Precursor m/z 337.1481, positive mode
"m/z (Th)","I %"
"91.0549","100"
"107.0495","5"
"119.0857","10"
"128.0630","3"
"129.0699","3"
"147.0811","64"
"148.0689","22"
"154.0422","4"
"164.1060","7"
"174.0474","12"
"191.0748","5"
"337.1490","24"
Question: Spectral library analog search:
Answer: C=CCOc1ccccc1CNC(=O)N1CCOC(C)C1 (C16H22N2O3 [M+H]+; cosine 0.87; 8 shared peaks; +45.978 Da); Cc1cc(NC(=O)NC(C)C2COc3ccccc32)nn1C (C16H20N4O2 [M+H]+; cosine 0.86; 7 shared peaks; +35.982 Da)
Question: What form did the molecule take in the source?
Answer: [M+H]+
Question: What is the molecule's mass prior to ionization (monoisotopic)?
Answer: 336.1398
Question: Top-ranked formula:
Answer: C16H18F2N4O2
Question: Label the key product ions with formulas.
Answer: 191.0748 C6H9F2N4O+; 174.0474 C6H6F2N3O+; 164.1060 C10H14NO+; 148.0689 C5H8F2N3+; 129.0699 C10H9+; 119.0857 C9H11+; 107.0495 C7H7O+
Question: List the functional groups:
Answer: urea, benzene ring, pyrazole
Question: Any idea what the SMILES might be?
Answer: CC(NC(=O)Nc1ccn(CC(F)F)n1)C1COc2ccccc21
Question: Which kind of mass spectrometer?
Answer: Bruker timsTOF Pro 2
Question: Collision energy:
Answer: stepped 20/40/60 eV
Question: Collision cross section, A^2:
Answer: 174.1
